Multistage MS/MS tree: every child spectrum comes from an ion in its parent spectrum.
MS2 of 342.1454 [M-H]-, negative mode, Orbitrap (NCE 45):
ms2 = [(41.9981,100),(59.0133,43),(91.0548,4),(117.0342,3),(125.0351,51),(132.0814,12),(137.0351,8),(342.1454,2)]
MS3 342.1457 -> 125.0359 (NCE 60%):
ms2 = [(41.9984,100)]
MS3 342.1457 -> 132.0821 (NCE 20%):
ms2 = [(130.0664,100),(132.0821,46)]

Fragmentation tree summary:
C18H20N3O4- -(C13H15NO2)-> C5H5N2O2-
C18H20N3O4- -(C9H10N2O4)-> C9H10N-
- what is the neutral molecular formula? C18H21N3O4
- Structure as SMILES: Cc1[nH]c(=O)[nH]c(=O)c1CCC(=O)N1CCOCC1c1ccccc1
